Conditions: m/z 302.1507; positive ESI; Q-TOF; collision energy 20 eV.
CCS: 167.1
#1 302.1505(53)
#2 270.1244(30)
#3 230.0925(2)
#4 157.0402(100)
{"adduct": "[M+H]+", "formula": "C16H19N3O3", "precursor_ion": "C16H20N3O3+", "neutral_losses": "CH4O (methanol) to 270.1244", "rdbe": "9", "smiles": "COCC1CC(OC)CN1C(=O)c1cccc2nccnc12", "name": "5-[(2S,4R)-4-methoxy-2-(methoxymethyl)pyrrolidine-1-carbonyl]quinoxaline"}
